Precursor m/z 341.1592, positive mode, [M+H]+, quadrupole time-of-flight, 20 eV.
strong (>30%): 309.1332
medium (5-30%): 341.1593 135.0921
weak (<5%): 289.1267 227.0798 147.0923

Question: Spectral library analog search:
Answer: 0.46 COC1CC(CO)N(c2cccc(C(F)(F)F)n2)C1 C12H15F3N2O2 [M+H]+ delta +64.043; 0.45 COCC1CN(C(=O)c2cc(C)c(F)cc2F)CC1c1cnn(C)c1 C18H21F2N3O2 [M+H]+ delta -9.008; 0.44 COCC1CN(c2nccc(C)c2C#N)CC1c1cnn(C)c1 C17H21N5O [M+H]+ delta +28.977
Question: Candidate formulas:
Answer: C15H26F2O4S (-0.2 ppm), C17H24O7 (-0.8 ppm), C16H19F3N4O (+2.4 ppm), C9H22FN8O3P (-5.1 ppm), C10H22ClFN8O2 (-5.6 ppm); 49 CHNOPSFCl formulas within 10 ppm
Question: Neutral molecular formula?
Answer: C16H19F3N4O
Question: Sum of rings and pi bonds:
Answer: 8
Question: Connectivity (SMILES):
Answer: N1(c2ccc(C(F)(F)F)cn2)CCC(OC)(c2nccn2C)CC1
Question: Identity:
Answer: 2-[4-methoxy-4-(1-methyl-1H-imidazol-2-yl)piperidin-1-yl]-5-(trifluoromethyl)pyridine
